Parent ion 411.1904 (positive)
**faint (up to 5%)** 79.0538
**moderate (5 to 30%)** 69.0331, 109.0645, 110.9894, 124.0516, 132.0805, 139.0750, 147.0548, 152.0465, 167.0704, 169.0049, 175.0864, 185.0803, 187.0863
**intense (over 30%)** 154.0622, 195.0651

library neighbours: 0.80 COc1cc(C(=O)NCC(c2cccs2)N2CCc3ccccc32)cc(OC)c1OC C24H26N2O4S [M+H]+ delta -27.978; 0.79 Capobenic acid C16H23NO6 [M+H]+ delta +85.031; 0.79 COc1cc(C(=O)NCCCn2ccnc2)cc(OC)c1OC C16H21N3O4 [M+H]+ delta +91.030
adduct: [M+H]+
neutral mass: 410.1842
candidate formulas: C23H26N2O5 (-2.6 ppm), C19H22F4N6 (-2.6 ppm), C16H31N2O8P (+3.2 ppm), C10H25F3N8O6 (-4.4 ppm), C17H24F2N8S (+4.5 ppm); 65 CHNOPSFCl formulas within 5 ppm
formula: C23H26N2O5
smiles: COc1cc(C(=O)Nc2ccc3c(c2)N(C(=O)C2CC2)CCC3)cc(OC)c1OC
instrument: Orbitrap ID-X
collision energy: NCE 60
